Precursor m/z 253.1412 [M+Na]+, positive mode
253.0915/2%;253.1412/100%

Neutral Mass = 230.1518
Formula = C12H22O4
Rdbe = 2
Instrument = Orbitrap ID-X
Collision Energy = stepped or merged NCE 20/30/60
